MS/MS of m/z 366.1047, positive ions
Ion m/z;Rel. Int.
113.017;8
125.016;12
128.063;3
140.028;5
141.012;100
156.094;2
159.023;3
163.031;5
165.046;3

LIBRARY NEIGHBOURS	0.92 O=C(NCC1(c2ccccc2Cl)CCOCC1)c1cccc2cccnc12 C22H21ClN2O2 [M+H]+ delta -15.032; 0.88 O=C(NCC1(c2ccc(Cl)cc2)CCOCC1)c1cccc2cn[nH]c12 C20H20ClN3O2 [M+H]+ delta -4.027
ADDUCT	[M+H]+
NEUTRAL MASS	365.0965
FORMULA	C17H20ClN3O2S
DIAGNOSTIC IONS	125.016 = chlorobenzyl
SMILES	c1(Cl)cccc(C2(CNC(=O)c3csc(NC)n3)CCOCC2)c1
INSTRUMENT	Bruker timsTOF Pro 2
COLLISION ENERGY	40 eV
CCS	188.7
